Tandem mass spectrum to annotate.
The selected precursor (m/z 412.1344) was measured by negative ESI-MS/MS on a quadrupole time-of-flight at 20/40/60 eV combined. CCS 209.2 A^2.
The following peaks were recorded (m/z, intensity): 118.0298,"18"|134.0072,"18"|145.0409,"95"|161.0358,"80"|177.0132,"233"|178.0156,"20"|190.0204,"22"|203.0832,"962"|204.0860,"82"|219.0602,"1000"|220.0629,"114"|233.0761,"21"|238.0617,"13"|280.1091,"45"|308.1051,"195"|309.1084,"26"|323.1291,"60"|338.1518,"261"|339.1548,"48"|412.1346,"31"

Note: [M-H]- assumed; M = 412.1344 + 1.0073 = 413.1417 Da.
Against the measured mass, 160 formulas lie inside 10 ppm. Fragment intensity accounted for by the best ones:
C14H28F4NO4PS +1.0 ppm, 98%
C17H30F2NO2PS2 -1.7 ppm, 99%
C21H23N3O4S +1.8 ppm, 100%
C19H28NO5PS -2.2 ppm, 100%
Result: C21H23N3O4S (+1.8 ppm, RDBE 12). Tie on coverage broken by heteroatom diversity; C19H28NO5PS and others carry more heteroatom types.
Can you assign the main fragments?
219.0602 C11H11N2OS-, loss of C10H11NO3
177.0132 C8H5N2OS-, loss of C13H17NO3
145.0409 C8H5N2O-, loss of C13H17NO3S
Substructure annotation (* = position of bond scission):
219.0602 *Sc1nc2ccccc2c(=O)n1CCC
177.0132 *Sc1nc2ccccc2c(=O)n1*
145.0409 *c1nc2ccccc2c(=O)n1*
Identified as CCCn1c(SCC(=O)Nc2ccc(OC)c(OC)c2)nc2ccccc2c1=O (molecular formula C21H23N3O4S).
